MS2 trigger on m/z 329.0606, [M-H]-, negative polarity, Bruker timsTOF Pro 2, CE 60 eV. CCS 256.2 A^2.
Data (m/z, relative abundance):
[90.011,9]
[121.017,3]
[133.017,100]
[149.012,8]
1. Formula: C16H14N2O4S
2. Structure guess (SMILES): CC1CN(S(=O)(=O)c2ccc3[nH]c(=O)oc3c2)c2ccccc21
